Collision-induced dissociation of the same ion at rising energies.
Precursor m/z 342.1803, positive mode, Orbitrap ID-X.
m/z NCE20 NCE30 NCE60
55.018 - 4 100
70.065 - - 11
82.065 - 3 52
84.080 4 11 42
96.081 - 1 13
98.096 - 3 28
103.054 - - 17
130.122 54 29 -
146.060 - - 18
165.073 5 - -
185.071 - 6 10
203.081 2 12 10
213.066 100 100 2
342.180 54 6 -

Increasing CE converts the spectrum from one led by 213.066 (C12H9N2O2+) to one led by 55.018 (C3H3O+).
- What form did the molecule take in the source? [M+H]+
- Elemental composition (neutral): C19H23N3O3
- Annotated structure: CCOC1CCCN(C(=O)Cn2cnc(-c3ccccc3)cc2=O)C1
